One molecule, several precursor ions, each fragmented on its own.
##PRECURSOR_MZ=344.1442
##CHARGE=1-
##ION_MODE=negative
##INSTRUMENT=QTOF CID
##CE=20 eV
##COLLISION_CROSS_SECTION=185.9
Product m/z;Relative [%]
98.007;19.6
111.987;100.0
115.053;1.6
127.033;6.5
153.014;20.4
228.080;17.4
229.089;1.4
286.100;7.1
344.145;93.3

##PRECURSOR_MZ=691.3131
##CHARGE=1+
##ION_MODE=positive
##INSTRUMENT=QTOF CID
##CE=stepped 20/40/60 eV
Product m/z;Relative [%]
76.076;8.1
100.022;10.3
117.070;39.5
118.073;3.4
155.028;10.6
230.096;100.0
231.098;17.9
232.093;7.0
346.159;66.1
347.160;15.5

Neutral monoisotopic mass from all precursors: 345.1515 from 344.1442 as [M-H]-, 345.1529 from 691.3131 as [2M+H]+.
Based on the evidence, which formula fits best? C18H23N3O2S. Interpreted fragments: from the [M-H]- precursor, 286.100 C15H16N3OS-; 228.080 C9H14N3O2S-; 153.014 C6H5N2OS-; 127.033 C5H7N2S-; 98.007 C4H4NS-. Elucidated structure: Cc1ncc(CNC(=O)N(CCCO)C2CCc3ccccc32)s1.
